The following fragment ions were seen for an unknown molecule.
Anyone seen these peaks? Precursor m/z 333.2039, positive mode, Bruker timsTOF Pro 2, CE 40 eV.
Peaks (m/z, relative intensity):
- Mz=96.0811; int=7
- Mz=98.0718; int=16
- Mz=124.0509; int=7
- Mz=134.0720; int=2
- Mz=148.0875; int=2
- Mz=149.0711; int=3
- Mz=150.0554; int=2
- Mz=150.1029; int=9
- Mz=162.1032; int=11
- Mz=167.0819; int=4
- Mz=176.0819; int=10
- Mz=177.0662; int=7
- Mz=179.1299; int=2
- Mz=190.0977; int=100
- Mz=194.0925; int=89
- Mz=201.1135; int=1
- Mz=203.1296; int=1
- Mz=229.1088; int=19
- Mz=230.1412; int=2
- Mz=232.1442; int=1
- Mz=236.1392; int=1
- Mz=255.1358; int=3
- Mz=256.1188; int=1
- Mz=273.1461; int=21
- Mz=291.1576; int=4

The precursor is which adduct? [M+H]+. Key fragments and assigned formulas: 273.1461 C13H17N6O+, 194.0925 C9H12N3O2+, 190.0977 C10H12N3O+, 162.1032 C9H12N3+, 98.0718 C4H8N3+. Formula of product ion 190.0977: C10H12N3O+. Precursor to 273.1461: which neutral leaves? C3H8O. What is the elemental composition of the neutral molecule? C16H24N6O2. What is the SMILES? CC(C)Oc1cc(N2CCCC(O)(Cc3nncn3C)C2)ncn1. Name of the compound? 3-[(4-methyl-4H-1,2,4-triazol-3-yl)methyl]-1-[6-(propan-2-yloxy)pyrimidin-4-yl]piperidin-3-ol.
